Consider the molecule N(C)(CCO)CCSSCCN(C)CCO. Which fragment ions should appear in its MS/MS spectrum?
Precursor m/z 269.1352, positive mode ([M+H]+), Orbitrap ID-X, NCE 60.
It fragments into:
44.049 6 <C2H6N+>
56.049 7 <C3H6N+>
58.065 7 <C3H8N+>
61.010 6 <C2H5S+>
74.060 17 <C3H8NO+>
88.075 100 <C4H10NO+>
102.091 6 <C5H12NO+>
134.063 12 <C5H12NOS+>
